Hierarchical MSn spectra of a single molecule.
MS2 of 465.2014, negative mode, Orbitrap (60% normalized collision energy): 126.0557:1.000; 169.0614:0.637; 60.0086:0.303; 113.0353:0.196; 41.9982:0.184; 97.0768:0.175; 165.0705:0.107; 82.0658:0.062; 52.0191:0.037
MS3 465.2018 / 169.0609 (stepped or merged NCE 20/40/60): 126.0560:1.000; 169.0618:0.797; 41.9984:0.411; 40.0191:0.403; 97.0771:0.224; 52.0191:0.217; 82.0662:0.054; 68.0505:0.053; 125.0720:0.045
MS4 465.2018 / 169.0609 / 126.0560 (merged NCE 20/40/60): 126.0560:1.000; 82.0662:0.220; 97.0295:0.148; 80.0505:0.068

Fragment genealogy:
C26H29N2O6-, minus C19H20O3 gives C7H9N2O3-, minus CHNO gives C6H8NO2-
adduct	[M-H]-
formula	C26H30N2O6
smiles	CC(C)(C)OC(=O)NC1(C(=O)O)CCN(C(=O)OCC2c3ccccc3-c3ccccc32)CC1
